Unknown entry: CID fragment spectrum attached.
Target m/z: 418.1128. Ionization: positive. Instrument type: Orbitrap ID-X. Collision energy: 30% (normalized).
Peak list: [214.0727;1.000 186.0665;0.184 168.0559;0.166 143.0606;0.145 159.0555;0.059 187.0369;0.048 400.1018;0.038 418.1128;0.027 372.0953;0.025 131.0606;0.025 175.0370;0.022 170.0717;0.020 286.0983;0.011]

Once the [M+H]+ adduct is accounted for, M = 418.1128 - 1.0073 = 417.1055 Da.
Elemental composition C19H14F3N5O3 (+1.6 ppm, RDBE 14), picked from 103 formulas within 5 ppm.
Top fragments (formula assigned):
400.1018 C19H13F3N5O2+, loss of water (H2O)
214.0727 C10H8N5O+, loss of C9H7F3O2
187.0369 C9H6F3O+, loss of C10H9N5O2
Verdict: FC(F)(F)Oc1ccc(C(O)Cn2cnc3c(nnn3-c3ccccc3)c2=O)cc1 (formula C19H14F3N5O3).
